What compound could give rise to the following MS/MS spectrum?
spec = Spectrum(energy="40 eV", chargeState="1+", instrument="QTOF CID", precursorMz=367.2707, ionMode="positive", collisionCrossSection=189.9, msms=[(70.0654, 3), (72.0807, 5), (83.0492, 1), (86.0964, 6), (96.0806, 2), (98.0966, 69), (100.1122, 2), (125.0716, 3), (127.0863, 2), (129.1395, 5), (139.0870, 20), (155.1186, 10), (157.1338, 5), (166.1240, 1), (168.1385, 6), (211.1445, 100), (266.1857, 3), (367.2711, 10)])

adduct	[M+H]+
neutral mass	366.2631
precursor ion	C19H35N4O3+
fragments	211.1445 C11H19N2O2+; 155.1186 C8H15N2O+; 139.0870 C7H11N2O+; 98.0966 C6H12N+; 86.0964 C5H12N+
formula	C19H34N4O3
rdbe	5
groups	lactam, tertiary amine, urea, piperidine
smiles	CCCN1CCCN(C(=O)NC2CCN(CC3CCOC3)CC2)CC1=O
